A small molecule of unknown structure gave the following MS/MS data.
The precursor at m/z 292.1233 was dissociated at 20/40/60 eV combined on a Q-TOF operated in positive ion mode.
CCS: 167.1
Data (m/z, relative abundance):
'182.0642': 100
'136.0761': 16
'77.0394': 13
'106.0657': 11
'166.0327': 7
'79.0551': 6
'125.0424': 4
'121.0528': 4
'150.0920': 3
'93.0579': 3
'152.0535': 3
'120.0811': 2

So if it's [M+H]+, the molecule itself is 292.1233 - 1.0073 = 291.1160 Da.
Accurate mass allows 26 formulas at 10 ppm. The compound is C13H17N5OS (+2.2 ppm, 8 rings plus double bonds).
Working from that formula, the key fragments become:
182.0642 C9H12NOS+, loss of C4H6N4
166.0327 C8H8NOS+, loss of C5H10N4
150.0920 C9H12NO+, loss of C4H6N4S
136.0761 C8H10NO+, loss of C5H8N4S
106.0657 C7H8N+, loss of C6H10N4OS
Cleaved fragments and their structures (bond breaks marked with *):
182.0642 *SCc1ncc(C)c(OC)c1C
150.0920 *Cc1ncc(C)c(OC)c1C
136.0761 *c1ncc(C)c(OC)c1C
106.0657 *c1ncc(C)c(*)c1C
So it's C=CCn1nnnc1SCc1ncc(C)c(OC)c1C, which fits C13H17N5OS.
